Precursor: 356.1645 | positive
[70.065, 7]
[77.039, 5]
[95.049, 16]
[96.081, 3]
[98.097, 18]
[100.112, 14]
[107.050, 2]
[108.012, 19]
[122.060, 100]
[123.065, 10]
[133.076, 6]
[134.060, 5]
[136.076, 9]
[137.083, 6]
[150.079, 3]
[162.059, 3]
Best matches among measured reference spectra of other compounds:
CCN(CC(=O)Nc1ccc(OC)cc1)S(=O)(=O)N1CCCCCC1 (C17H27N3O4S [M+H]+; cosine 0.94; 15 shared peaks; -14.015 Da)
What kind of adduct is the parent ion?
[M+H]+
Exact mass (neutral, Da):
355.1566
Which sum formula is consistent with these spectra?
C16H25N3O4S
Substructures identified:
amide, methoxy, sulfonamide, benzene ring
Elucidated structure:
COc1ccc(NC(=O)CN(C)S(=O)(=O)N2CCCCCC2)cc1
MS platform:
Bruker timsTOF Pro 2
Energy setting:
60 eV
CCS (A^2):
183.0
